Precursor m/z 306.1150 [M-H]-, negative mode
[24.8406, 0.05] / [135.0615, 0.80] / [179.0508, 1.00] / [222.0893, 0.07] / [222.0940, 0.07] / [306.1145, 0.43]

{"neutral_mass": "307.1220", "formula": "C16H18FNO4", "smiles": "O=C(O)CC1CN(C(=O)C2(c3cccc(F)c3)CC2)CCO1", "instrument": "Bruker timsTOF Pro 2", "collision_energy": "20 eV", "ccs": "179.1"}
